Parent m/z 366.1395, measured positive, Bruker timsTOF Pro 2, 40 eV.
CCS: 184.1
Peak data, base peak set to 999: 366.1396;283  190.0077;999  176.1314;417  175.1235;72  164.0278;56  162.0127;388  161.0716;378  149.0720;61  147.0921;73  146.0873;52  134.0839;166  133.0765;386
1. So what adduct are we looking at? [M+H]+
2. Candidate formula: C19H19N5OS
3. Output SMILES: CC1CN(C)c2ccccc2N(C(=O)c2cnc(-c3ncccn3)s2)C1
